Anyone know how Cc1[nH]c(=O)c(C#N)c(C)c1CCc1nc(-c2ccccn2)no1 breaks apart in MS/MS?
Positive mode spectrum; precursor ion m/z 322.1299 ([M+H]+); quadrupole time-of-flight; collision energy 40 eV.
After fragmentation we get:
minor (below 5%): [92.0500 [C6H6N+] 106.0655 [C7H8N+] 116.0501 [C8H6N+] 118.0601 143.0610 [C9H7N2+] 173.0715 [C10H9N2O+] 185.0717]
intermediate (5-30%): [78.0346 [C5H4N+] 105.0452 [C6H5N2+] 119.0611 [C7H7N2+] 133.0766 [C8H9N2+] 162.0703]
dominant (above 30% of base peak): [120.0561 [C6H6N3+] 161.0714 [C9H9N2O+]]
Ion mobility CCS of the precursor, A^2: 163.8
